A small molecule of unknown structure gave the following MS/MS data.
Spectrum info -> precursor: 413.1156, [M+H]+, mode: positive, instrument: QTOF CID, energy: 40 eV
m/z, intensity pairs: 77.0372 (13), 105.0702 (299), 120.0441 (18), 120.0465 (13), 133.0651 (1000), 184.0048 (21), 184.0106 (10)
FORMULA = C21H20N2O5S
SMILES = O=C(NC1CCOc2ccccc21)c1cccc(S(=O)(=O)NCc2ccco2)c1
